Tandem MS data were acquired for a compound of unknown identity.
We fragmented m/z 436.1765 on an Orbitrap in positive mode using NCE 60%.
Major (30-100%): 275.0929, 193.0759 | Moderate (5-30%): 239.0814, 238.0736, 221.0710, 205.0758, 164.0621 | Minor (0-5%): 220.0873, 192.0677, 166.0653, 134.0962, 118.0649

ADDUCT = [M+H]+
NEUTRAL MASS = 435.1695
PRECURSOR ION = C26H22N5O2+
FRAGMENTS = 275.0929 C16H11N4O+; 118.0649 C8H8N+
FORMULA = C26H21N5O2
RDBE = 19
GROUPS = amide; benzene ring; pyrazole
SMILES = O=C(Cn1ncn2nc(-c3cccc4ccccc34)cc2c1=O)N1CCCc2ccccc21
